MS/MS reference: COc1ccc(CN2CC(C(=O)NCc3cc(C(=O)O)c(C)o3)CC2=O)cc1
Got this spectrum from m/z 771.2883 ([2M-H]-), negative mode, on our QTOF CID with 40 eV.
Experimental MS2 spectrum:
385.140/100(C20H21N2O6-) 110.060/14(C6H8NO-) 341.151/12(C19H21N2O4-) 279.099/6(C13H15N2O5-) 247.109/3(C13H15N2O3-)
230.082/2(C13H12NO3-)
